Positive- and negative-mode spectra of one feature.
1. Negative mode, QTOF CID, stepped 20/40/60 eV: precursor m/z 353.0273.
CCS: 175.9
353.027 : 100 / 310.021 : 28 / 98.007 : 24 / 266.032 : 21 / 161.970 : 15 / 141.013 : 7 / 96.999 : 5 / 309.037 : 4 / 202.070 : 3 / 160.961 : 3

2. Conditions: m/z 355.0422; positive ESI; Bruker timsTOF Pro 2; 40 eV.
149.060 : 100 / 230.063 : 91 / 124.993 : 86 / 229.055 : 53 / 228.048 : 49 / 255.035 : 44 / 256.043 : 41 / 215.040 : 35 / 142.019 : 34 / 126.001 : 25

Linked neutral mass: 354.0346 from 353.0273 as [M-H]-, 354.0349 from 355.0422 as [M+H]+
{"formula": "C14H14N2O5S2", "fragments": "from the [M+H]+ precursor, 126.001 C5H4NOS+, 124.993 C5H3NOS+", "smiles": "Cc1cc(C(=O)O)cc(S(=O)(=O)Nc2ccsc2C(N)=O)c1C"}
